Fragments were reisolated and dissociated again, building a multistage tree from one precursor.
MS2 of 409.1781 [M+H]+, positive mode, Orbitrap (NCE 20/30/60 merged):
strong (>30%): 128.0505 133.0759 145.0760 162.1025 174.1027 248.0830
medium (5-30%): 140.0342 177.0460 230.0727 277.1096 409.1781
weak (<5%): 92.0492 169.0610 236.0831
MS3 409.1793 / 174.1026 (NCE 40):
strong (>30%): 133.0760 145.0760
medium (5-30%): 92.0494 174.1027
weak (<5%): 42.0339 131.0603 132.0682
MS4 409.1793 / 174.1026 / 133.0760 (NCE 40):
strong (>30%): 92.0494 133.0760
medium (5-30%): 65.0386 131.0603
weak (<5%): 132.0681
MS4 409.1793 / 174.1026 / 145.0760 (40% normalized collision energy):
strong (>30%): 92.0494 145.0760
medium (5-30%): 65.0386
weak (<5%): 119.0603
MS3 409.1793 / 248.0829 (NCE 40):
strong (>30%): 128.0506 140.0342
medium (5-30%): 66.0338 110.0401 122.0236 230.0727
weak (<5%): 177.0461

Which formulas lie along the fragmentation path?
C21H22FN6O2+, minus C11H10FN3O2 gives C10H12N3+, minus C2H3N gives C8H9N2+
C21H22FN6O2+, minus C11H10FN3O2 gives C10H12N3+, minus CH3N gives C9H9N2+
C21H22FN6O2+, minus C9H11N3 gives C12H11FN3O2+
Formula	C21H21FN6O2
Smiles	O=C(NCc1ncccc1F)c1coc(CCNCCc2nc3ccccc3[nH]2)n1
